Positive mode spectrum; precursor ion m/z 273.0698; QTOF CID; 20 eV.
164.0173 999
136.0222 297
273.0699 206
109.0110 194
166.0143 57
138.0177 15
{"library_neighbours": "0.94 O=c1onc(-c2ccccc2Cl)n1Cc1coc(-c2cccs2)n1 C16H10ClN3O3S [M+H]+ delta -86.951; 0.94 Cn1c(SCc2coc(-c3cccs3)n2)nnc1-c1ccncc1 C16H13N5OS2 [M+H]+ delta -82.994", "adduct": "[M+H]+", "formula": "C14H12N2O2S", "fragments": "164.0173 C8H6NOS+, 136.0222 C7H6NS+", "smiles": "Cc1ccn(Cc2coc(-c3cccs3)n2)c(=O)c1"}
